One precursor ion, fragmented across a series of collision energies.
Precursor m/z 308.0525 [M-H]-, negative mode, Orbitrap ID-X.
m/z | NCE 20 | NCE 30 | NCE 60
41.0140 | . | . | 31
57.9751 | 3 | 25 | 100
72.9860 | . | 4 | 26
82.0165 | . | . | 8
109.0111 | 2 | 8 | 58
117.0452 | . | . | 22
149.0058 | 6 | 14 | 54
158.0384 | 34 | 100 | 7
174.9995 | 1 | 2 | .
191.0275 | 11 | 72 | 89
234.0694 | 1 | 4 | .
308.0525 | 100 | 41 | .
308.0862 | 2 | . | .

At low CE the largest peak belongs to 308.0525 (C13H14N3O2S2-); by high CE, 57.9751 (CNS-) is largest.
1. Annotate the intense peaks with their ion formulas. 158.0384 C5H8N3OS-, 149.0058 C8H5OS-, 109.0111 C6H5S-, 57.9751 CNS-
2. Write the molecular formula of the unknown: C13H15N3O2S2
3. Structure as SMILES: CCOCc1nnc(NC(=O)CSc2ccccc2)s1
4. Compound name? N-[5-(ethoxymethyl)-1,3,4-thiadiazol-2-yl]-2-(phenylthio)acetamide
